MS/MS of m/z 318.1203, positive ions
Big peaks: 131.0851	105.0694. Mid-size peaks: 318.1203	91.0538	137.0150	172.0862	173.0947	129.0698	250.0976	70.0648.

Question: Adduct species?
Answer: [M+H]+
Question: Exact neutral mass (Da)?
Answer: 317.1140
Question: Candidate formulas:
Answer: C13H23Cl2F2NO (+1.7 ppm), C15H11N9 (-2.3 ppm), C10H22F2N3O2PS (-2.6 ppm), C17H14F3N3 (-3.0 ppm), C11H19ClF3N3O2 (+3.9 ppm); 23 CHNOPSFCl formulas within 5 ppm
Question: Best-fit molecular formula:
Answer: C17H14F3N3
Question: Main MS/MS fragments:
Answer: 131.0851 C10H11+, 105.0694 C8H9+, 91.0538 C7H7+
Question: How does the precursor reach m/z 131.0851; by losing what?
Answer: C7H4F3N3
Question: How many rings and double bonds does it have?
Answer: 11
Question: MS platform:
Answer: Orbitrap ID-X
Question: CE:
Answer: NCE 30%
